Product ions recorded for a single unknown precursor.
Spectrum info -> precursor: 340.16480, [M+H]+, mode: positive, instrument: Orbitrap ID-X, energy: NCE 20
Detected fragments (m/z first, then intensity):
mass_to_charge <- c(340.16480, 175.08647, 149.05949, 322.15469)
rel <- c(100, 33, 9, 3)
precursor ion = C19H22N3O3+
formula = C19H21N3O3
rdbe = 11
smiles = CCOc1ccccc1C(=O)NCCc1nc(-c2ccco2)cn1C
